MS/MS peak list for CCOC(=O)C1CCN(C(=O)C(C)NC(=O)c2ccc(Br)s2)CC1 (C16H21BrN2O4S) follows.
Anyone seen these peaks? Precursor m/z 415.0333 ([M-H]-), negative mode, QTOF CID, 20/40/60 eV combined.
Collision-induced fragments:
**INTENSE** 78.9194 [Br-]	160.9060 [C4H2BrS-]
**MODERATE** 80.9801 [C4HS-]	253.1187 [C12H17N2O4-]	415.0360 [C16H20BrN2O4S-]
CCS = 185.7
